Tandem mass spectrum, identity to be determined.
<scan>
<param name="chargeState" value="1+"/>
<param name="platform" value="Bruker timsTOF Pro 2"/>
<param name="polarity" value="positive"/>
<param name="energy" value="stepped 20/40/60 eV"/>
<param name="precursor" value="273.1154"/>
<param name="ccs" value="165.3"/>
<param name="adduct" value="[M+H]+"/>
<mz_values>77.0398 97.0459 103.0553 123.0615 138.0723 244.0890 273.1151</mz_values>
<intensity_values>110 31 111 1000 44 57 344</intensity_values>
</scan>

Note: [M+H]+ assumed; M = 273.1154 - 1.0073 = 272.1081 Da.
Accurate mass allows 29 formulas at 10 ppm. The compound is C14H13FN4O (+2.9 ppm, 10 rings plus double bonds).
My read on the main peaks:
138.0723 C8H9FN+, loss of C6H5N3O
123.0615 C8H8F+, loss of C6H6N4O
97.0459 C6H6F+, loss of C8H8N4O
Formula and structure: C14H13FN4O; Cc1cc(CNc2ncnc3onc(C)c23)ccc1F
